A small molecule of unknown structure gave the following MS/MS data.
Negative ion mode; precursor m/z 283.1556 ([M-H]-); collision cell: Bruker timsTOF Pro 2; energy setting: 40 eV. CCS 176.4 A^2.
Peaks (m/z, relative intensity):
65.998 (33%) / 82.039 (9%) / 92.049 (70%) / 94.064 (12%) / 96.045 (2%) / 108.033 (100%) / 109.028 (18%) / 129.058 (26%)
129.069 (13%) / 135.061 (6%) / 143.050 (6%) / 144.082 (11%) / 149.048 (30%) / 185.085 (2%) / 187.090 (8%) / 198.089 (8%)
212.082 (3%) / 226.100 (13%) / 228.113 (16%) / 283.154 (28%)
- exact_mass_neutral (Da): 284.1637
- State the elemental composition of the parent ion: C16H19N4O-
- Exercise: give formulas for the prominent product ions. 228.113 C13H14N3O-, 226.100 C13H12N3O-, 149.048 C6H5N4O-, 129.069 C10H9-, 109.028 C4H3N3O-
- Composition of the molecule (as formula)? C16H20N4O
- Functional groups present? amide, benzene ring
- Compound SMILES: c1cc(CC)ccc1CN(C(=O)c1n[nH]nc1C)C1CC1
